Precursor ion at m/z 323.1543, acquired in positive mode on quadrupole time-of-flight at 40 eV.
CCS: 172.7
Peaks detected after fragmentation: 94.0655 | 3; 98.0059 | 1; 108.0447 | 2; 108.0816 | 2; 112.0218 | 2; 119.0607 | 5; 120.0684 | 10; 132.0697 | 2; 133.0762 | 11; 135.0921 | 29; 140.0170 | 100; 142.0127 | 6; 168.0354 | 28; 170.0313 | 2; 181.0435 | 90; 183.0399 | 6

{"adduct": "[M+H]+", "formula": "C15H22N4O2S", "smiles": "CN(CCn1cccn1)c1ccc(S(=O)(=O)C(C)(C)C)nc1"}
